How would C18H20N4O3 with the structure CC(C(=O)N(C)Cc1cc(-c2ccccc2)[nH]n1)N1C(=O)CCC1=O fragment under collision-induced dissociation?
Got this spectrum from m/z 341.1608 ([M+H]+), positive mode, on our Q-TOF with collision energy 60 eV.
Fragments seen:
m=70.0629 h=2;
m=77.0390 h=3 (C6H5+);
m=98.0598 h=12 (C5H8NO+);
m=102.0455 h=4;
m=103.0519 h=2;
m=103.0555 h=5;
m=126.0509 h=4;
m=126.0550 h=11 (C6H8NO2+);
m=127.0544 h=52;
m=128.0623 h=100;
m=129.0696 h=41;
m=157.0768 h=41 (C10H9N2+)
CCS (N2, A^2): 182.5
